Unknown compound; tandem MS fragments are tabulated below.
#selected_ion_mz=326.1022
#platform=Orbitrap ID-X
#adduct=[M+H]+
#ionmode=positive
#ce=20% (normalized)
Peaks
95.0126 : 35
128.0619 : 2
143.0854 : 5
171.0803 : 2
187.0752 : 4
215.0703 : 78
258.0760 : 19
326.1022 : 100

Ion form [M+H]+; neutral M computed as 326.1022 - 1.0073 = 325.0949.
Entry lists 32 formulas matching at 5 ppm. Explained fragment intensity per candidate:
C18H15NO5 -0.3 ppm, 100%
C13H16ClN5O3 +2.3 ppm, 100%
C12H16N5O4P +2.9 ppm, 100%
Parsimony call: C18H15NO5 (-0.3 ppm, RDBE 12) beats C13H16ClN5O3, which covers the fragments equally but needs more heteroatom kinds.
Which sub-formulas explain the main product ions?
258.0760 C14H12NO4+, loss of C4H4O
215.0703 C13H11O3+, loss of C5H5NO2
187.0752 C12H11O2+, loss of C6H5NO3
95.0126 C5H3O2+, loss of C13H13NO3
Pretty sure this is 4-[2-(2-furoylamino)ethyl]phenyl 2-furoate, C18H15NO5, SMILES O=C(NCCc1ccc(OC(=O)c2ccco2)cc1)c1ccco1.
